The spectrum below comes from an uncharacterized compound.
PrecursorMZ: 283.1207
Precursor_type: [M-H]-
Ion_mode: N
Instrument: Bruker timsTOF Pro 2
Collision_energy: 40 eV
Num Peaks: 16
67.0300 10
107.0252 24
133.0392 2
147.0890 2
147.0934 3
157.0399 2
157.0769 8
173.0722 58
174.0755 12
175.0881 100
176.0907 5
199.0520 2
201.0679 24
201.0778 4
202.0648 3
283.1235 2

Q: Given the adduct [M-H]-, what is the neutral mass? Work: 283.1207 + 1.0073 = 284.1280 Da.
Taking C15H16N4O2 from the 25 candidates at 10 ppm (+2.3 ppm error, RDBE 10).
Working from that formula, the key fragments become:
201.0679 C11H9N2O2-, loss of C4H6N2
175.0881 C10H11N2O-, loss of C5H4N2O
173.0722 C10H9N2O-, loss of C5H6N2O
157.0769 C10H9N2-, loss of C5H6N2O2
147.0934 C9H11N2-, loss of C6H4N2O2
107.0252 C5H3N2O-, loss of C10H12N2O
67.0300 C3H3N2-, loss of C12H12N2O2
Pieces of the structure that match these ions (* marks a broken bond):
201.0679 *C(=O)Nc1cccc(N2CCCC2=O)c1
175.0881 *Nc1cccc(N2CCCC2=O)c1
173.0722 *Nc1cccc(N2CCCC2=O)c1
107.0252 *C(=O)Cn1cccn1
Correct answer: O=C(Cn1cccn1)Nc1cccc(N2CCCC2=O)c1 with formula C15H16N4O2
